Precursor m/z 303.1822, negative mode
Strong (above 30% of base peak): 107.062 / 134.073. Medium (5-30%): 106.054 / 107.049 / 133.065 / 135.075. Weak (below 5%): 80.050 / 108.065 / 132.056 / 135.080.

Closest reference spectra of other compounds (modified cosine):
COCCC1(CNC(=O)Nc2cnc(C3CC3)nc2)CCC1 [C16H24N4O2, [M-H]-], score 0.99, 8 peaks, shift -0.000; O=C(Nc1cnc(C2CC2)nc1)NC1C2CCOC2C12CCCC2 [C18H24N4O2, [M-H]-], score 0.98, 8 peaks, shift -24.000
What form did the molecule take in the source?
[M-H]-
Identify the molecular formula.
C16H24N4O2
Neutral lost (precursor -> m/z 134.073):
C9H15NO2
Output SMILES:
O=C(NCC1(O)CCCCCC1)Nc1cnc(C2CC2)nc1
Instrument:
Bruker timsTOF Pro 2
CE:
60 eV
CCS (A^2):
182.4
